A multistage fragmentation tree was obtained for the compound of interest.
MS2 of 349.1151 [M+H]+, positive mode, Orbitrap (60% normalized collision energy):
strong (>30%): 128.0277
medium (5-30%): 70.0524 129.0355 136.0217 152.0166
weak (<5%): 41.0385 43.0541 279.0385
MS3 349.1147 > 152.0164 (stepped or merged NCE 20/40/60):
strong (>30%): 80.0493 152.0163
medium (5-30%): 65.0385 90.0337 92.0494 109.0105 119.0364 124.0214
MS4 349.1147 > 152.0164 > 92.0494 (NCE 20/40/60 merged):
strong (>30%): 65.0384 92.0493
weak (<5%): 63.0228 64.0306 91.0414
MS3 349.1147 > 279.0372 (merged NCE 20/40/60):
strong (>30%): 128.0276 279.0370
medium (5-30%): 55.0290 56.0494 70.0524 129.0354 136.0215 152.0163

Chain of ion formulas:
C16H21N4OS2+ -(C9H15N3S)-> C7H6NOS+ -(COS)-> C6H6N+
C16H21N4OS2+ -(C5H10)-> C11H11N4OS2+
Q: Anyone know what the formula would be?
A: C16H20N4OS2
Q: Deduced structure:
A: CC(C)CCSc1nnc(Cn2c(=O)sc3ccccc32)n1C
